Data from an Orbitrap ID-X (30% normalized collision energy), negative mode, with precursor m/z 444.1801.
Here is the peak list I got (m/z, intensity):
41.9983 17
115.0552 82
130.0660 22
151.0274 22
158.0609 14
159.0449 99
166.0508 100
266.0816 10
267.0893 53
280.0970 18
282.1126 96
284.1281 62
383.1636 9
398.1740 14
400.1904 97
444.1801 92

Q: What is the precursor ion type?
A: [M-H]-
Q: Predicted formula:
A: C27H27NO5
Q: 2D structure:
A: COc1ccc(C(=O)NC2(C(=O)O)Cc3ccccc3C2)cc1OCCc1cccc(C)c1
